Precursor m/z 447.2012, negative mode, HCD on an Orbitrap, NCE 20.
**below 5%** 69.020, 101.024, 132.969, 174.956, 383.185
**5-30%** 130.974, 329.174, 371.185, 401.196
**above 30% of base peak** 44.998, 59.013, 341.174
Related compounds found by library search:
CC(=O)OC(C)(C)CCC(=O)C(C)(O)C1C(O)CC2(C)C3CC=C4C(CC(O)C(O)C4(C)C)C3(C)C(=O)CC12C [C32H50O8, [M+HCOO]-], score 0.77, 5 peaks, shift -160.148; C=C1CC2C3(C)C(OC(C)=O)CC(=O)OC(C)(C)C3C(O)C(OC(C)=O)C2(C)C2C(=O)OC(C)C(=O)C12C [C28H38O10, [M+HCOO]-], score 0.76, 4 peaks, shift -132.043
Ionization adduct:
[M+HCOO]-
Predicted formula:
C23H30O6
Which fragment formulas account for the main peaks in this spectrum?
401.196 C23H29O6-, 341.174 C21H25O4-, 329.174 C20H25O4-, 59.013 C2H3O2-, 44.998 CHO2-
Annotated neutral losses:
CH2O2 (formic acid from the adduct) to 401.196
Number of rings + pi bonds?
9
What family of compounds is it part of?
Lipids and lipid-like molecules > Steroids and steroid derivatives > Pregnane steroids
What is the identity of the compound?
Cortisone acetate
Suggested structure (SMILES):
CC(=O)OCC(=O)C1(O)CCC2C3CCC4=CC(=O)CCC4(C)C3C(=O)CC21C
